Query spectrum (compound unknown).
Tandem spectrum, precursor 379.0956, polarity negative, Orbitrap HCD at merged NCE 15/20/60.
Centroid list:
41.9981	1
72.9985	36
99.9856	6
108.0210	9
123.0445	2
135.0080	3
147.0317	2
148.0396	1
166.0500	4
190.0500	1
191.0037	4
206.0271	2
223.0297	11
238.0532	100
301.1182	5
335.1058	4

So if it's [M-H]-, the molecule itself is 379.0956 + 1.0073 = 380.1029 Da.
Formula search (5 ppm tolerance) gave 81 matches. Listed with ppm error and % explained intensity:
C10H17FN8O5S +0.6 ppm, 95%
C11H21N6O5PS -0.8 ppm, 95%
C17H20N2O6S -3.5 ppm, 100%
Selected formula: C17H20N2O6S (error -3.5 ppm, RDBE 9).
Explained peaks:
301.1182 C16H17N2O4-, loss of CH2O2S
238.0532 C11H12NO3S-, loss of C6H7NO3
108.0210 C6H4O2-, loss of C11H15N2O4S
99.9856 C3H2NOS-, loss of C14H17NO5
72.9985 C2H3NS-, loss of C15H16NO6
Identify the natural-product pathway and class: Amino acids and Peptides / β-lactams
These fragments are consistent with methicillin, C17H20N2O6S (COc1cccc(OC)c1C(=O)NC1C(=O)N2C1SC(C)(C)C2C(=O)O).
